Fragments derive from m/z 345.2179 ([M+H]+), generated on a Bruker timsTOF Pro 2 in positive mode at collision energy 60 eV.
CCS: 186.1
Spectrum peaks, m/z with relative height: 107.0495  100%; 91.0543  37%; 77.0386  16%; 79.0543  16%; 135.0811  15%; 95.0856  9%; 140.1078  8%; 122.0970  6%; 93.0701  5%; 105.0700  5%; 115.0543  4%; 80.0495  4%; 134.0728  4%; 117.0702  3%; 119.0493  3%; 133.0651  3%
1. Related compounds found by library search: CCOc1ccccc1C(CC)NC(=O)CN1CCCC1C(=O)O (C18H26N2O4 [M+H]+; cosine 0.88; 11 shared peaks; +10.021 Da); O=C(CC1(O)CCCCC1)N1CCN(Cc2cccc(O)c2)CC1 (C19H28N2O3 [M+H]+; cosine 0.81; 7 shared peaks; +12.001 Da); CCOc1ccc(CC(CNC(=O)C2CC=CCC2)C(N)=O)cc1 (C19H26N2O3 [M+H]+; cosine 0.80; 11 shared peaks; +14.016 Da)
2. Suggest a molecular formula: C20H28N2O3
3. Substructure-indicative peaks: 91.0543 = benzyl/tropylium; 77.0386 = phenyl
4. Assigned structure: CCOc1ccccc1C(CC)NC(=O)N1CC2C3CCC(O3)C2C1
